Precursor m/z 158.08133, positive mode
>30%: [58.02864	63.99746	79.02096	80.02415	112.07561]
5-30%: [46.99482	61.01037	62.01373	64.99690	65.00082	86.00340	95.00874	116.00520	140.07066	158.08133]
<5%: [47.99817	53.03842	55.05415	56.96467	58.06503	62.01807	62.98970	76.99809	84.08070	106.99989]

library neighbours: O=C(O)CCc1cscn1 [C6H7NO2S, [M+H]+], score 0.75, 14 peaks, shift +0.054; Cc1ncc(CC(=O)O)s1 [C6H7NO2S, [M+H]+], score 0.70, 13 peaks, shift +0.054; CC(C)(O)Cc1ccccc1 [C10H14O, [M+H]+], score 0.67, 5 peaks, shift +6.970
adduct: [M+H]+
neutral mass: 157.0739
candidate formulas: C7H11NO3 (+1.0 ppm)
formula: C7H11NO3
precursor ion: C7H12NO3+
fragments: 140.07066 C7H10NO2+; 112.07561 C6H10NO+; 84.08070 C5H10N+; 58.06503 C3H8N+; 58.02864 C2H4NO+; 53.03842 C4H5+
rdbe: 3
smiles: O=C(O)C1(C(=O)NC)CCC1
instrument: Orbitrap ID-X, MSn scans merged into one pseudo-MS2
collision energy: stepped or merged NCE 15/20/40/60
